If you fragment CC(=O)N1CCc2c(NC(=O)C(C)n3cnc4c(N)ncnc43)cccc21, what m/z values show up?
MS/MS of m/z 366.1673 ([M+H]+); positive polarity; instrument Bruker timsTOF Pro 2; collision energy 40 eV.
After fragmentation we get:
      Mass   Relative assignment
  135.0666          2
  136.0623         26    C5H6N5+
  145.0516          5    C7H5N4+
  161.1076          7  C10H13N2+
  162.0779        100    C7H8N5+
  189.1027         10 C11H13N2O+
  324.1574          5 C16H18N7O+
CCS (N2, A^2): 189.7
